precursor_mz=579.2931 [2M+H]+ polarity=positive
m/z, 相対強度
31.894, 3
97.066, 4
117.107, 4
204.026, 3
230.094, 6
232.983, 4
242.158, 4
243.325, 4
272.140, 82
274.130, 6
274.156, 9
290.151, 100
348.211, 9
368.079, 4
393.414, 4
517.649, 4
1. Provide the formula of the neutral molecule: C15H19N3O3
2. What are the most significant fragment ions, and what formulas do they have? 290.151 C15H20N3O3+; 272.140 C15H18N3O2+; 230.094 C12H12N3O2+
3. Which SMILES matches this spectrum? NC12CCC1CN(C(=O)c1coc3c1C(=O)NCCC3)C2
4. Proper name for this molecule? rac-3-[(1R,5S)-1-amino-3-azabicyclo[3.2.0]heptane-3-carbonyl]-4H,5H,6H,7H,8H-furo[3,2-c]azepin-4-one
5. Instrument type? Bruker timsTOF Pro 2
6. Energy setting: 40 eV
7. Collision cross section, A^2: 288.1
